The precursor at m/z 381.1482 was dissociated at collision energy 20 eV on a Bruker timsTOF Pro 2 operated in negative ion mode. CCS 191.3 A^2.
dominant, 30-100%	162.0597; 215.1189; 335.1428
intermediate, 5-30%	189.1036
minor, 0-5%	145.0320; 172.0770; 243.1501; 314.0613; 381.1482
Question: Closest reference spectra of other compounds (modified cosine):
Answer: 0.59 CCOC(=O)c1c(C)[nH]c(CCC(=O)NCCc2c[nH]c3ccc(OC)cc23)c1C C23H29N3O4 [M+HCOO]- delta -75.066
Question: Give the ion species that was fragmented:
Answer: [M+HCOO]-
Question: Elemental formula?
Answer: C17H24N2O3S
Question: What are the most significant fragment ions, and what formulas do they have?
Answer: 335.1428 C17H23N2O3S-, 243.1501 C15H19N2O-, 215.1189 C13H15N2O-, 189.1036 C11H13N2O-, 162.0597 C6H12NO2S-
Question: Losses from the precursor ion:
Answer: CH2O2 (formic acid from the adduct) to 335.1428
Question: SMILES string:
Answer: CC1C(C)S(=O)(=O)CCN1C(=O)NCc1ccc2c(c1)CCC2
Question: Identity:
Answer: N-[(2,3-dihydro-1H-inden-5-yl)methyl]-2,3-dimethyl-1,1-dioxo-1lambda6-thiomorpholine-4-carboxamide
